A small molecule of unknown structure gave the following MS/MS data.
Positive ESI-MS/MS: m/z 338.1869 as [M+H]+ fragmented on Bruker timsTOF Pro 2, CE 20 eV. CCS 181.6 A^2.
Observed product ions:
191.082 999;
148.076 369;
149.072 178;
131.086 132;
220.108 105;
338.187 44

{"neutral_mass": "337.1790", "precursor_ion": "C20H24N3O2+", "fragments": "220.108 C11H14N3O2+, 191.082 C10H11N2O2+, 149.072 C8H9N2O+, 148.076 C9H10NO+, 131.086 C10H11+", "formula": "C20H23N3O2", "rdbe": "11", "groups": "amide; urea; benzene ring", "smiles": "CC(=O)Nc1cccc(CNC(=O)N2CC(C)C2c2ccccc2)c1"}
